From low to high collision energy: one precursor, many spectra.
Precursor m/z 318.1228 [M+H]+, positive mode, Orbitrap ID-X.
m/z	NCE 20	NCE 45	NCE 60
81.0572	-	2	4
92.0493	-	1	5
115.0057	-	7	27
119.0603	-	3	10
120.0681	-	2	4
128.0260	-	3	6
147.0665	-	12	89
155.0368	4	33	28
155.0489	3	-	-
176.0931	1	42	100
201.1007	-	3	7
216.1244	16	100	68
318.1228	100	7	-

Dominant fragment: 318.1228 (C14H17ClN7+) at low energy, 176.0931 (C8H10N5+) at high energy.
Determine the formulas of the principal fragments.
216.1244 C11H14N5+; 176.0931 C8H10N5+; 155.0368 C7H8ClN2+; 147.0665 C7H7N4+; 115.0057 C4H4ClN2+
Formula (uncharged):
C14H16ClN7
Assigned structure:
Cc1nc(N2CC(Cn3cc(Cl)cn3)C2)c2cnn(C)c2n1
